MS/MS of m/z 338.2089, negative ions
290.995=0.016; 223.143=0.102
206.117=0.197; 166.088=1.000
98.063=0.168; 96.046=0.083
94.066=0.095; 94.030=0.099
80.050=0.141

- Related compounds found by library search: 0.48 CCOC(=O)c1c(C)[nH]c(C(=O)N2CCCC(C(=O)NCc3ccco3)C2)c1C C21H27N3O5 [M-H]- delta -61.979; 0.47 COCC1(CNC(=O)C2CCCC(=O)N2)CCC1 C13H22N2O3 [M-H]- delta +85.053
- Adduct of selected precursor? [M-H]-
- If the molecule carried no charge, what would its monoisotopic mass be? 339.2158
- Formulas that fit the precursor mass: C17H35ClFNS (-0.3 ppm), C17H29N3O4 (+1.1 ppm), C15H26FN7O (-6.2 ppm); 24 CHNOPSFCl formulas within 10 ppm
- Predicted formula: C17H29N3O4
- Major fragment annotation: 223.143 C12H19N2O2-; 206.117 C12H16NO2-; 166.088 C9H12NO2-; 98.063 C5H8NO-; 80.050 C5H6N-
- Contained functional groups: amide; alcohol; piperidine
- What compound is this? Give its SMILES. CNC(=O)CC1(O)CCCN(C(=O)C2(NC(C)=O)CCCCC2)C1
- What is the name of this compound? 2-[1-(1-acetamidocyclohexanecarbonyl)-3-hydroxypiperidin-3-yl]-N-methylacetamide
- Instrument: Bruker timsTOF Pro 2
- Collision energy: 60 eV
- Collision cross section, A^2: 177.1
